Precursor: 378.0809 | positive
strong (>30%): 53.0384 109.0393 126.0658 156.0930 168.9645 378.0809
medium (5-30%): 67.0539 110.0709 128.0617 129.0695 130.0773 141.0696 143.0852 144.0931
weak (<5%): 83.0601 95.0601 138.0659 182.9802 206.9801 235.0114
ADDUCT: [M+H]+
FORMULA: C17H20BrN3O2
SMILES: Brc1cccc(C2(CNc3nnc(C4CC4)o3)CCOCC2)c1
INSTRUMENT: Orbitrap ID-X
COLLISION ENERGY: stepped or merged NCE 20/45/60
